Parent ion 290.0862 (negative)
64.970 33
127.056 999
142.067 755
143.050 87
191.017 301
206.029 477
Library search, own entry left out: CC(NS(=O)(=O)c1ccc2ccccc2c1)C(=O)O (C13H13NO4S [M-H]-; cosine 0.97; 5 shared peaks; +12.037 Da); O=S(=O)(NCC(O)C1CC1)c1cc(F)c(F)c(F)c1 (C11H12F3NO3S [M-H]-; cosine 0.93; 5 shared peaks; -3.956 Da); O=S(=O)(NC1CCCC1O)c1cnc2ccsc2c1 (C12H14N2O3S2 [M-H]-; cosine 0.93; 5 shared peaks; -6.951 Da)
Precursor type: [M-H]-
Possible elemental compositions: C13H11F2N5O (+1.1 ppm), C10H20F3NOS2 (-1.3 ppm), C15H17NO3S (+1.9 ppm), C13H19F2NS2 (+2.7 ppm), C9H19F2NO5S (-5.9 ppm); 30 CHNOPSFCl formulas within 10 ppm
Elemental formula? C15H17NO3S
Label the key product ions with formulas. 206.029 C10H8NO2S-, 191.017 C10H7O2S-, 127.056 C10H7-, 64.970 HO2S-
Structure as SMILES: O=S(=O)(NCC1(O)CCC1)c1cccc2ccccc12
Assigned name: N-[(1-hydroxycyclobutyl)methyl]naphthalene-1-sulfonamide
Instrument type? Bruker timsTOF Pro 2
Energy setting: 40 eV
Collision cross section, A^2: 166.5
